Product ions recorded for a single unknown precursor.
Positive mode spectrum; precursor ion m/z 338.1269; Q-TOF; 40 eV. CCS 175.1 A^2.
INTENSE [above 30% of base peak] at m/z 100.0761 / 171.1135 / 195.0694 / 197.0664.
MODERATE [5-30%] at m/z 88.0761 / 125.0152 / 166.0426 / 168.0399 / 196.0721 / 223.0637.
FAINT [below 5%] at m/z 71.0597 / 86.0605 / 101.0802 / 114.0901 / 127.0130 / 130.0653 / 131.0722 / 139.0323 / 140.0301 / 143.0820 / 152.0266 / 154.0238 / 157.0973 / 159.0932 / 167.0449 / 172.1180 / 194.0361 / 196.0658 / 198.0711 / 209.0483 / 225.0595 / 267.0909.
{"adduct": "[M+H]+", "neutral_mass": "337.1193", "precursor_ion": "C16H21ClN3O3+", "fragments": "223.0637 C11H12ClN2O+; 195.0694 C10H12ClN2+; 171.1135 C8H15N2O2+; 166.0426 C9H9ClN+; 157.0973 C7H13N2O2+; 125.0152 C7H6Cl+; 100.0761 C5H10NO+; 88.0761 C4H10NO+", "diagnostic_ions": "125.0152 = chlorobenzyl, 100.0761 = methylene-morpholinium", "formula": "C16H20ClN3O3", "rdbe": "8", "groups": "amide; lactam; tertiary amine; benzene ring; piperazine; morpholine; aryl chloride", "smiles": "O=C1NCCN(CC(=O)N2CCOCC2)C1c1ccccc1Cl"}
